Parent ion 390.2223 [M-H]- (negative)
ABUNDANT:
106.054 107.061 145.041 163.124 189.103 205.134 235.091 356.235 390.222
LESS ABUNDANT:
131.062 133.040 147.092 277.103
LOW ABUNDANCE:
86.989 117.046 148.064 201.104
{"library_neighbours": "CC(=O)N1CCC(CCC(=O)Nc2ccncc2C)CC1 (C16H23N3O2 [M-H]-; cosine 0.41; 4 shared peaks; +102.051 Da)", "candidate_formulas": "C21H33N3O2S (+0.6 ppm), C16H33F4N3OS (+3.9 ppm), C20H38ClNO2S (-4.1 ppm); 47 CHNOPSFCl formulas within 10 ppm", "formula": "C21H33N3O2S", "groups": "amide; aniline nitrogen; thioether; benzene ring", "smiles": "CN(C(=O)CSCC(=O)Nc1ccccc1NC(C)(C)C)C1CCCCC1", "instrument": "Bruker timsTOF Pro 2", "collision_energy": "stepped 20/40/60 eV", "ccs": "193.7"}
